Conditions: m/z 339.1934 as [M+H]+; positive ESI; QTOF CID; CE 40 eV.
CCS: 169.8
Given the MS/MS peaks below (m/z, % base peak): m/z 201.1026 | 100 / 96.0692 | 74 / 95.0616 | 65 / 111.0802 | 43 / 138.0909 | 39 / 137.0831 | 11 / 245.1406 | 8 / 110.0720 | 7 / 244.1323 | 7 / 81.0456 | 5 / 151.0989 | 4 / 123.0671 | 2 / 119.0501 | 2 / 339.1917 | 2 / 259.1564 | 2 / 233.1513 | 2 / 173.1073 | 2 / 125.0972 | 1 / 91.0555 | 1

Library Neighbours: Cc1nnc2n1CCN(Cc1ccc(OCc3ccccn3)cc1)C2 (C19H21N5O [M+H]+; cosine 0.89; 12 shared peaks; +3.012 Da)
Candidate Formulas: C18H22N6O (+1.8 ppm), C12H24F2N6O3 (-4.9 ppm), C13H22F4N6 (+5.7 ppm), C15H26N6OS (-8.2 ppm); 36 CHNOPSFCl formulas within 10 ppm
Formula: C18H22N6O
Fragments: 245.1406 C13H17N4O+, 244.1323 C13H16N4O+, 201.1026 C12H13N2O+, 137.0831 C6H9N4+, 110.0720 C5H8N3+, 96.0692 C5H8N2+, 95.0616 C5H7N2+, 81.0456 C4H5N2+
Smiles: Cc1nnc2n1CCN(Cc1ccc(OCc3nccn3C)cc1)C2
